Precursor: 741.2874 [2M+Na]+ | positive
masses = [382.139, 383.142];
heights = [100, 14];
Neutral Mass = 359.1481
Formula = C18H21N3O5
Instrument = Bruker timsTOF Pro 2
Collision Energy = stepped 20/40/60 eV
Ccs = 271.9
